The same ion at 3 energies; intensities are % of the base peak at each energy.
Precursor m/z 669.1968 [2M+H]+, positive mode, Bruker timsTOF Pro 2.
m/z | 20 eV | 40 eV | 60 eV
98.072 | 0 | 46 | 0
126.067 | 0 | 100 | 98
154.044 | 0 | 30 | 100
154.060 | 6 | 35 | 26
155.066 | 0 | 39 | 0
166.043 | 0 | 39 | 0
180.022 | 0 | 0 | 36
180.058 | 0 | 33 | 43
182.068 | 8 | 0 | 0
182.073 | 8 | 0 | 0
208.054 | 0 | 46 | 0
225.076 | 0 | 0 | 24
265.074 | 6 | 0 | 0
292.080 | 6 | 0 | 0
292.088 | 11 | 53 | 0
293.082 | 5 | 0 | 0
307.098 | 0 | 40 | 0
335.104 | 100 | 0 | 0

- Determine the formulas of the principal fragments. 180.058 C10H11ClN+, 180.022 C9H7ClNO+, 166.043 C9H9ClN+, 155.066 C4H7N6O+, 154.044 C8H9ClN+
- What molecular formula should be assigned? C14H15ClN6O2
- Identify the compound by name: N-[(2R)-1-(6-chloro-2,3-dihydro-1H-indol-1-yl)-1-oxopropan-2-yl]-2-(1H-1,2,3,4-tetrazol-1-yl)acetamide
- Write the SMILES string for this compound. CC(NC(=O)Cn1cnnn1)C(=O)N1CCc2ccc(Cl)cc21
